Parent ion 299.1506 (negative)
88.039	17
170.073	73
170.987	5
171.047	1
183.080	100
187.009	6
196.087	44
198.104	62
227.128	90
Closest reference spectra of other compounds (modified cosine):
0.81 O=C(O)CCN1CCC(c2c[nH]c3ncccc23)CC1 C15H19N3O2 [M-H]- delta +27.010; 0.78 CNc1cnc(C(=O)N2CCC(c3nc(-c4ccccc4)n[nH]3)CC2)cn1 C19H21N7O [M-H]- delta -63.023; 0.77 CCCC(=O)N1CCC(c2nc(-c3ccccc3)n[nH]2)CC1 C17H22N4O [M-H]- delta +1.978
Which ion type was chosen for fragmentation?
[M-H]-
Formulas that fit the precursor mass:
C16H20N4O2 (-2.5 ppm), C14H19F3N4 (+5.6 ppm), C16H25FO2S (+6.5 ppm); 25 CHNOPSFCl formulas within 10 ppm
Write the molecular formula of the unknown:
C16H20N4O2
Structure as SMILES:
COCC(=O)N1CCC(c2cc(-c3ccncc3)[nH]n2)CC1
Instrument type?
Bruker timsTOF Pro 2
CE:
60 eV
Collision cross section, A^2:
189.7
